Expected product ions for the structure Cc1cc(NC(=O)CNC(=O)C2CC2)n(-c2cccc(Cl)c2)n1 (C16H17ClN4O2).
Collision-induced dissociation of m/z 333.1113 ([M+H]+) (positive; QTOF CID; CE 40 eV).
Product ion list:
132.069 185;
140.027 55;
167.038 73;
168.036 25;
191.038 21 = C10H8ClN2+;
208.064 999 = C10H11ClN3+;
220.065 101 = C11H11ClN3+;
265.086 39 = C12H14ClN4O+
